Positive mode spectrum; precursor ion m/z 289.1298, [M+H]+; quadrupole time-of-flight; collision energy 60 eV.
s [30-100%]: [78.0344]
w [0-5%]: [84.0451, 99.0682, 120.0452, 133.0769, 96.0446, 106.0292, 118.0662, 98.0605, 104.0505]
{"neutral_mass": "288.1222", "precursor_ion": "C14H17N4O3+", "fragments": "84.0451 C4H6NO+; 78.0344 C5H4N+", "formula": "C14H16N4O3", "rdbe": "9", "groups": "amide, pyridine, morpholine", "smiles": "Cc1noc(C2C(C)OCCN2C(=O)c2ccccn2)n1"}
